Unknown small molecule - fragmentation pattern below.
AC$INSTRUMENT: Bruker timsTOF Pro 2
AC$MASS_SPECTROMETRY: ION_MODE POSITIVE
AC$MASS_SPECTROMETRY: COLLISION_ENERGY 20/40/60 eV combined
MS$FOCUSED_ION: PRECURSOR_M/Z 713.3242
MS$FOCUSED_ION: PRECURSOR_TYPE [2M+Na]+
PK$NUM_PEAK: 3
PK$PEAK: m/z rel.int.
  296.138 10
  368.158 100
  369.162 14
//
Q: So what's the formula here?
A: C18H23N3O4
Q: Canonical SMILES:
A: Cc1ccc(NC(=O)c2cc(C(C)C)nn2C)cc1OC(C)C(=O)O
